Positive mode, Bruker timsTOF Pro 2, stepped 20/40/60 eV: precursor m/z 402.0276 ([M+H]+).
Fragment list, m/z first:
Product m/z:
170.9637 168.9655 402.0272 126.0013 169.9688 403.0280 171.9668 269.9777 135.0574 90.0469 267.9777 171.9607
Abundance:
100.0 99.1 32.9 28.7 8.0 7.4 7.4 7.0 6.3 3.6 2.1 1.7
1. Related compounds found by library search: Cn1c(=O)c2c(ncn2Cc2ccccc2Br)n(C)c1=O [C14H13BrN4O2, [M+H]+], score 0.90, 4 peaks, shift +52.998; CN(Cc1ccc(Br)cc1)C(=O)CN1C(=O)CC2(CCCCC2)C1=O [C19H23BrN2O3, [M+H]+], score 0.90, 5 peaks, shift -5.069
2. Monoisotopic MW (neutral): 401.0197
3. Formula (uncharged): C18H16BrN3OS
4. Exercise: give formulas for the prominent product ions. 168.9655 C7H6Br+, 126.0013 C5H4NOS+, 90.0469 C7H6+
5. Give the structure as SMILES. Cc1ncsc1C(=O)N(Cc1ccc(Br)cc1)Cc1ccccn1
